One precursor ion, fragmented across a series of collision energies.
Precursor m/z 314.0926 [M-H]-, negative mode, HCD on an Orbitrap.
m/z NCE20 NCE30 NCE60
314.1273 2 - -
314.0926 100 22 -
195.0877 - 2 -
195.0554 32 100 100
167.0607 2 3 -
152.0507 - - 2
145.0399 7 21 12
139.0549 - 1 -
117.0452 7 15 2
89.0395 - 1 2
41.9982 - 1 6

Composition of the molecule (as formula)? C19H13N3O2. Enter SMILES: O=C(Nc1nnc(-c2ccccc2)o1)c1ccc2ccccc2c1.
